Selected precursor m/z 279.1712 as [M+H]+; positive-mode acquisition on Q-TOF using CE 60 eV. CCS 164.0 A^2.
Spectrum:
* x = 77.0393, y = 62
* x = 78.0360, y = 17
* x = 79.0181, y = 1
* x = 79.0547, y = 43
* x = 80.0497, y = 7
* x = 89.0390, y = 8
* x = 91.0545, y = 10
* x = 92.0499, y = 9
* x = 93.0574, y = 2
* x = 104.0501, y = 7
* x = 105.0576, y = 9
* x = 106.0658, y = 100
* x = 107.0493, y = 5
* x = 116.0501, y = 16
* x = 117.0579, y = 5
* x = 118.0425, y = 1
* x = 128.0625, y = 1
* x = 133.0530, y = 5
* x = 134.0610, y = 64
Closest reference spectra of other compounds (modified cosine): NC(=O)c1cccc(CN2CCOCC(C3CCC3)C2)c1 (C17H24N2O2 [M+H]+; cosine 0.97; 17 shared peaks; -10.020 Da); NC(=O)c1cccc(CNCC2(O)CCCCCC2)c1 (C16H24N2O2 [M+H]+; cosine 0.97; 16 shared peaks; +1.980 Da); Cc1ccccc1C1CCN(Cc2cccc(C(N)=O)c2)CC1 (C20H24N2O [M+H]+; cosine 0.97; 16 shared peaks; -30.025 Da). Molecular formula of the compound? C15H22N2O3. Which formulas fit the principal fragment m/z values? 134.0610 C8H8NO+, 106.0658 C7H8N+, 79.0547 C6H7+, 78.0360 C5H4N+, 77.0393 C6H5+. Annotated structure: c1c(CN2CC(OC)CC2COC)cccc1C(N)=O.
